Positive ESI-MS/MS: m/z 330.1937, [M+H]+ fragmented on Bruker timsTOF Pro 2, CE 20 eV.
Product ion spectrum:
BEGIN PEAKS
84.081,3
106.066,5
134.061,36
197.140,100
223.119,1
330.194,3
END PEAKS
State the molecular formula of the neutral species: C17H23N5O2. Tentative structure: COCc1n[nH]c(C2CCCCN2C(=O)c2cc[nH]c2C2CC2)n1.
